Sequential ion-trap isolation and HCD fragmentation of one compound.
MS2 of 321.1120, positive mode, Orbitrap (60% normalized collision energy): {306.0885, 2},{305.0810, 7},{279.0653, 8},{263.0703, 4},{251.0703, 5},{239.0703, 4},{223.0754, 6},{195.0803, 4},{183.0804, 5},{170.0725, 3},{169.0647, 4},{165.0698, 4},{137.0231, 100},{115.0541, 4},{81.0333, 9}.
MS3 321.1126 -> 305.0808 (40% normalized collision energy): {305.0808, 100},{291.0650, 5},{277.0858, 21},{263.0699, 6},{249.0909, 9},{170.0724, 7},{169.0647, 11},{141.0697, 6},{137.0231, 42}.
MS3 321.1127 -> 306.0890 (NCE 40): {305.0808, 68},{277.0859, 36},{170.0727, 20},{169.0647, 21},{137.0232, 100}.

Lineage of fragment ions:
C20H17O4+ -(CH4)-> C19H13O4+
C20H17O4+ -(CH3)-> C19H14O4+
1. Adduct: [M+H]+
2. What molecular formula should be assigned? C20H16O4
3. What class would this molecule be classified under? Phenylpropanoids and polyketides > Isoflavonoids > Pyranoisoflavonoids
4. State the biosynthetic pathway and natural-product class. Shikimates and Phenylpropanoids / Isoflavonoids
5. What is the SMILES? CC1(C)C=Cc2cc(-c3coc4cc(O)ccc4c3=O)ccc2O1
6. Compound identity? Corylin
7. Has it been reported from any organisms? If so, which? Cullen corylifolium, Erythrina sigmoidea, Erythrina sacleuxii and others
